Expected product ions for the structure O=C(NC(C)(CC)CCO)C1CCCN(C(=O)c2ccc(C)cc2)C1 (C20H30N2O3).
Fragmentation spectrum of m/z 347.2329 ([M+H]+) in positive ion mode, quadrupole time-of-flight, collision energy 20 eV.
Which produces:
s [> 30 %] at m/z 230.1189 [C14H16NO2+], 247.1445 [C14H19N2O2+], 329.2233 [C20H29N2O2+], 347.2338 [C20H31N2O3+].
m [5–30 %] at m/z 119.0495 [C8H7O+], 229.1342 [C14H17N2O+], 248.1373.
w [≤ 5 %] at m/z 111.0922 [C6H11N2+], 211.1810 [C12H23N2O+].
